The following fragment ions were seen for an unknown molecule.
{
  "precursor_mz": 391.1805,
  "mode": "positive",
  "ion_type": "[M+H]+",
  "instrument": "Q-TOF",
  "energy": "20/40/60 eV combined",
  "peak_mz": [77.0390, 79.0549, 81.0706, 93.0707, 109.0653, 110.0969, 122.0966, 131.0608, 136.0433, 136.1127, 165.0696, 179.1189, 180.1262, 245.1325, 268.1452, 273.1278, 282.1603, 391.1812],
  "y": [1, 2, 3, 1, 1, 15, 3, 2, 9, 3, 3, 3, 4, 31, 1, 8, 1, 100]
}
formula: C19H26N4O3S
smiles: c1(-c2noc(C34CCCC3CN(CCNS(=O)(=O)CC)C4)n2)ccccc1
